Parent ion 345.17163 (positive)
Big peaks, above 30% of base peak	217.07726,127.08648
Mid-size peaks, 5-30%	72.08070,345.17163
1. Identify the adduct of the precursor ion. [M+H]+
2. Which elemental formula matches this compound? C18H21FN4O2
3. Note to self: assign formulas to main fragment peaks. 217.07726 C12H10FN2O+, 127.08648 C6H11N2O+, 72.08070 C4H10N+
4. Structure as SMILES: Cc1nn(-c2ccc(F)cc2)c(C)c1C(=O)N1CC(=O)N(C)C(C)C1
5. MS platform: Orbitrap ID-X
6. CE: NCE 30
